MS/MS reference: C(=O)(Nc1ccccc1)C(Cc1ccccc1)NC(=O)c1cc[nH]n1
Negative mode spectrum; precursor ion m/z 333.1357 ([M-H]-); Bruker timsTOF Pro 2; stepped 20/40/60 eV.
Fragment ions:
| m/z | rel. int. | ion |
|---|---|---|
| 92.0508 | 137 | C6H6N- |
| 94.0172 | 31 | C4H2N2O- |
| 103.0551 | 21 | C8H7- |
| 110.0363 | 379 | C4H4N3O- |
| 147.0560 | 48 | C8H7N2O- |
| 149.0233 | 270 | C6H3N3O2- |
| 174.0432 | 22 | C9H6N2O2- |
| 186.0673 | 51 |  |
| 196.0877 | 28 | C12H10N3- |
| 214.0985 | 25 | C12H12N3O- |
| 222.0925 | 526 | C15H12NO- |
| 240.0779 | 420 | C13H10N3O2- |
| 242.0812 | 112 | C12H10N4O2- |
| 265.0987 | 55 | C16H13N2O2- |
| 333.1354 | 999 | C19H17N4O2- |
